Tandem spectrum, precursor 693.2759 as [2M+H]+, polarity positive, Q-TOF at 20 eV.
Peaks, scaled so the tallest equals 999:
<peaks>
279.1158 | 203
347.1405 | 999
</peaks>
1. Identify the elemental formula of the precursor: C36H39F2N4O8+
2. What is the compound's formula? C18H19FN2O4
3. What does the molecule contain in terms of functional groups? amide; lactam; methoxy; benzene ring; furan; aryl fluoride
4. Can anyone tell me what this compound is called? N-(4-fluoro-2-methoxyphenyl)-1-[(furan-2-yl)methyl]-N-methyl-5-oxopyrrolidine-3-carboxamide
5. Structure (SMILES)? COc1cc(F)ccc1N(C)C(=O)C1CC(=O)N(Cc2ccco2)C1
